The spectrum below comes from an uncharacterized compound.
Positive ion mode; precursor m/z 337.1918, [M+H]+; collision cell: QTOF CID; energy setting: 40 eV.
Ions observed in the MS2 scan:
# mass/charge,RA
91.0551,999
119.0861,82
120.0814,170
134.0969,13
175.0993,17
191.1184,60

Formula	C21H24N2O2
Smiles	CCC(C(=O)NC1CCN(Cc2ccccc2)C1=O)c1ccccc1
